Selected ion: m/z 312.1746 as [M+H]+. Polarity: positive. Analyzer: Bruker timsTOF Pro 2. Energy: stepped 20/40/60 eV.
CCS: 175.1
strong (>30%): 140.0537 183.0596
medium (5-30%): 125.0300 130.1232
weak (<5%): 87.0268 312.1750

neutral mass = 311.1667
fragments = 183.0596 C8H11N2OS+; 140.0537 C7H10NS+; 130.1232 C7H16NO+; 125.0300 C6H7NS+
formula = C15H25N3O2S
smiles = C(C)(NC(=O)N1CCOC(C)(CC)C1)c1ncc(CC)s1
